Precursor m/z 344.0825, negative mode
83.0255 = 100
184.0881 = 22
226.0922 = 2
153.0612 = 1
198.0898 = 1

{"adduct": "[M-H]-", "formula": "C15H15N5O3S", "fragments": "184.0881 C11H10N3-; 83.0255 C3H3N2O-", "smiles": "Cc1nc(CS(=O)(=O)c2nc(-c3ccc4c(c3)CCC4)n[nH]2)no1", "instrument": "Bruker timsTOF Pro 2", "collision_energy": "60 eV", "ccs": "185.9"}
